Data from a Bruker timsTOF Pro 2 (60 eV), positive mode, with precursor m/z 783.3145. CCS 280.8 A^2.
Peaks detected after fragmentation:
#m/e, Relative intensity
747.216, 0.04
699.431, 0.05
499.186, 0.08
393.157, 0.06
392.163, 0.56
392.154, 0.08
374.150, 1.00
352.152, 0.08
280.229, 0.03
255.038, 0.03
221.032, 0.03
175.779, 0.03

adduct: [2M+H]+
neutral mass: 391.1532
formula: C22H21N3O4
smiles: CC1(c2ccccc2)CN(C(=O)c2cc(C(=O)O)nn2-c2ccccc2)CCO1
